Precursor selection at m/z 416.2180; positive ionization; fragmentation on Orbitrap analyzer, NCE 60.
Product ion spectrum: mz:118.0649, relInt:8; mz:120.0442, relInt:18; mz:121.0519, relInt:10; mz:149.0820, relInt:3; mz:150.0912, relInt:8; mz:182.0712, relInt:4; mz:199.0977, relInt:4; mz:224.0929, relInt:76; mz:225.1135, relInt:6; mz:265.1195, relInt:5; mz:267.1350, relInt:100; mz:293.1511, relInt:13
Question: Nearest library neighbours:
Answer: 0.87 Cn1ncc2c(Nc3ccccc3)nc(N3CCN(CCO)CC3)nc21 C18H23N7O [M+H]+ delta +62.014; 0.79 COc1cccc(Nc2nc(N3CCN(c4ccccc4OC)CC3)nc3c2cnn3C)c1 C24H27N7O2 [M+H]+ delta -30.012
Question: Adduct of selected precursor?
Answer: [M+H]+
Question: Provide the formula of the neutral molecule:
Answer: C23H25N7O
Question: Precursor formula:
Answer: C23H26N7O+
Question: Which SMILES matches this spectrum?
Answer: COc1ccccc1N1CCN(c2nc(Nc3ccccc3)c3cnn(C)c3n2)CC1
